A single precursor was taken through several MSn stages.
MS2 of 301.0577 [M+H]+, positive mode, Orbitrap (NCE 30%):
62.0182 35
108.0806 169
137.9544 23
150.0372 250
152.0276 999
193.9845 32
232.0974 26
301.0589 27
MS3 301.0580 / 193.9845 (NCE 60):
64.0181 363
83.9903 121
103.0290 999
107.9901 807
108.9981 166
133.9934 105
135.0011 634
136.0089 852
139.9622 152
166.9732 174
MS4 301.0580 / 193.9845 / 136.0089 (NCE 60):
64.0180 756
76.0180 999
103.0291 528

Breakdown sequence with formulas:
C14H13N4S2+, minus C7H9N gives C7H4N3S2+, minus CNS gives C6H4N2S+
1. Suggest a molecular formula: C14H12N4S2
2. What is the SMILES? Cc1ccc(NC(=S)Nc2ccc3nsnc3c2)cc1
